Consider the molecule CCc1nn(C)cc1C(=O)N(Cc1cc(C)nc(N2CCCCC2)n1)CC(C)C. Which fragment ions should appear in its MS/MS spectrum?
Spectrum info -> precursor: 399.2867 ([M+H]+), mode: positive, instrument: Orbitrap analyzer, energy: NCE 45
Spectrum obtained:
# STRONG
137.071 [C7H9N2O+] / 262.215
# MEDIUM
205.145 [C11H17N4+] / 219.161 [C12H19N4+] / 167.086
# WEAK
261.208 [C15H25N4+]
